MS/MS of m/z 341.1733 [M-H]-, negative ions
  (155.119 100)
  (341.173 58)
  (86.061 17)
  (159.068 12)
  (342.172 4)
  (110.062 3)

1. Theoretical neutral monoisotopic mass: 342.1804
2. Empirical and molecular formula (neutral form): C17H22N6O2
3. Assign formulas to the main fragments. 159.068 C8H7N4-, 155.119 C8H15N2O-, 86.061 C4H8NO-
4. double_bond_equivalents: 10
5. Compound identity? N3-ethyl-N1-[6-(1H-pyrazol-1-yl)pyridin-3-yl]piperidine-1,3-dicarboxamide
6. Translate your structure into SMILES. CCNC(=O)C1CCCN(C(=O)Nc2ccc(-n3cccn3)nc2)C1
7. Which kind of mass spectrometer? Bruker timsTOF Pro 2
8. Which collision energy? stepped 20/40/60 eV
9. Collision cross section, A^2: 197.1
